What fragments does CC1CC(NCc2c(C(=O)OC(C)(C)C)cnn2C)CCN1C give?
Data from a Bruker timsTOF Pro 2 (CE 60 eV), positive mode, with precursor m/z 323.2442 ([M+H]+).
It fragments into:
69.071 = 13 / 80.037 = 4 / 84.081 = 10 / 95.061 = 11
109.040 = 4 / 112.113 = 100 / 123.057 = 5 / 139.051 = 8
CCS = 180.7
